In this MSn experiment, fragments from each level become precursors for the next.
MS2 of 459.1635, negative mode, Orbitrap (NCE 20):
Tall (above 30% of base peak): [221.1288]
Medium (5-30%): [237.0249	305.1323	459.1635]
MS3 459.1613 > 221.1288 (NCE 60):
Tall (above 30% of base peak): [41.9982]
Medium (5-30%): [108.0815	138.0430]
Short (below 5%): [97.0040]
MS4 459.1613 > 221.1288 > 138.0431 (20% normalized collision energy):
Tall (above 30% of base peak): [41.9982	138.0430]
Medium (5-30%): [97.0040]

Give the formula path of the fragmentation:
C23H28ClN4O2S- -(C11H11ClN2S)-> C12H17N2O2- -(C6H11)-> C6H6N2O2-
Ion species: [M-H]-
What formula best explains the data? C23H29ClN4O2S
Deduced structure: Cc1ncc(Cl)cc1NCc1ccc(C(=O)NC(CC2CCCC2)C(=O)NC2CC2)s1
